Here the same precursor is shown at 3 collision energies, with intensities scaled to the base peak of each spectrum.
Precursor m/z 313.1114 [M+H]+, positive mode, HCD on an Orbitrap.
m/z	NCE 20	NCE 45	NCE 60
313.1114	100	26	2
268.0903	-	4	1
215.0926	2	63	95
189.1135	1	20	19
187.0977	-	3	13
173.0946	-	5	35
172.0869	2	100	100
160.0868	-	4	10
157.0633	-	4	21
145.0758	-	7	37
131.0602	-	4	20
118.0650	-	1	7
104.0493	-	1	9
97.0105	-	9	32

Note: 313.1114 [C16H17N4OS+] is the top peak at low CE, replaced by 172.0869 [C10H10N3+] once the energy is high.
Molecular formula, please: C16H16N4OS
Write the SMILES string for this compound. Cn1cc(-c2cncc(CNC(=O)Cc3ccsc3)c2)cn1
